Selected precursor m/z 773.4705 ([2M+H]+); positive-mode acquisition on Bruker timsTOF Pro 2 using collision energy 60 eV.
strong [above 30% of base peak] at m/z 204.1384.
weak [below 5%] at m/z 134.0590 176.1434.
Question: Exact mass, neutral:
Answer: 386.2318
Question: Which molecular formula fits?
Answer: C21H30N4O3
Question: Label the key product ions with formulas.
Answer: 204.1384 C13H18NO+; 176.1434 C12H18N+
Question: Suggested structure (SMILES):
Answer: COC1CC(c2nnc(C)o2)N(C(=O)c2cccc(NC(C)C(C)C)c2C)C1
